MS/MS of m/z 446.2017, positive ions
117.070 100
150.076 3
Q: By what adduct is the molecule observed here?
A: [M+NH4]+
Q: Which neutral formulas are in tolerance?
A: C20H28O10 (-0.9 ppm), C17H28F4N4S2 (-3.0 ppm), C16H31Cl2FN6S (-3.1 ppm), C15H27F6N2O3P (+3.6 ppm); 86 CHNOPSFCl formulas within 5 ppm
Q: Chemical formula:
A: C20H28O10
Q: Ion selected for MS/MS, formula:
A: C20H32NO10+
Q: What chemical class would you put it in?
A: Fatty Acyls / Fatty acyl glycosides
Q: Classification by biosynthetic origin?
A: Shikimates and Phenylpropanoids > Phenylpropanoids (C6-C3)
Q: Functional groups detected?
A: alcohol; glycoside; benzene ring
Q: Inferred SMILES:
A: C(C=Cc1ccccc1)OC1OC(COC2OC(CO)C(O)C2O)C(O)C(O)C1O
Q: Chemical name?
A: Rosarin
Q: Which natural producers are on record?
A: Rhodiola rosea, Rhodiola sachalinensis, Rhodiola crenulata, among others
Q: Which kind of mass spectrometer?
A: Orbitrap ID-X
Q: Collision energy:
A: 15% (normalized)
